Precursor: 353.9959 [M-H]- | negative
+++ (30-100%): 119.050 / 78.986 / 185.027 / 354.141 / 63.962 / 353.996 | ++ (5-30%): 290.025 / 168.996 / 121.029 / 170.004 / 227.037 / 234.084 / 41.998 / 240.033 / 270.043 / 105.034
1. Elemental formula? C12H15Cl2NO5S
2. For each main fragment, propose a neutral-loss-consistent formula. 185.027 C8H9O3S-, 119.050 C8H7O-, 78.986 CH3O2S-
3. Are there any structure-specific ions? 41.998 = cyanate
4. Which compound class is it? Benzene and substituted derivatives / Benzenesulfonyl compounds
5. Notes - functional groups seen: amide, sulfone, alcohol, benzene ring
6. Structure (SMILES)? OC(c1ccc(S(C)(=O)=O)cc1)C(CO)NC(=O)C(Cl)Cl
7. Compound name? thiamphenicol
8. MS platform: Orbitrap ID-X, MSn scans merged into one pseudo-MS2
9. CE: merged NCE 20/30/40/60
